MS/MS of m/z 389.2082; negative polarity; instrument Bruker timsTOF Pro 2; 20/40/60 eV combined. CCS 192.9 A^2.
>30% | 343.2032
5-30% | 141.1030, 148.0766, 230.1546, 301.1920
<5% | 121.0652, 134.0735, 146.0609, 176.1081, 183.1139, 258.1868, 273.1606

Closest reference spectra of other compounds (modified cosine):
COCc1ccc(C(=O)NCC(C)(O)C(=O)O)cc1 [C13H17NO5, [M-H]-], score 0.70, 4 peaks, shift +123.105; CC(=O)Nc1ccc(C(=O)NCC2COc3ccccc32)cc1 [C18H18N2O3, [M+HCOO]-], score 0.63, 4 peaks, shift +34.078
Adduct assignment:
[M+HCOO]-
What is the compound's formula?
C20H28N2O3
Which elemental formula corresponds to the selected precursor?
C21H29N2O5-
Which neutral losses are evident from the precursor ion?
CH2O2 (formic acid from the adduct) to 343.2032
Give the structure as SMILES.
C1COc2c(CC)cccc2C1NC(=O)C1(NC(C)=O)CCCCC1
Assigned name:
1-acetamido-N-(8-ethyl-3,4-dihydro-2H-1-benzopyran-4-yl)cyclohexane-1-carboxamide
